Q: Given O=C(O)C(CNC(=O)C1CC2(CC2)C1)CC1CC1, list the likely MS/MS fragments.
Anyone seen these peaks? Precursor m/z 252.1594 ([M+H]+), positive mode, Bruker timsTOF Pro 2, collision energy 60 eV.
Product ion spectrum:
major, > 30 % at m/z 77.0395 / 79.0550 / 81.0707.
minor, ≤ 5 % at m/z 66.0475 / 91.0550.
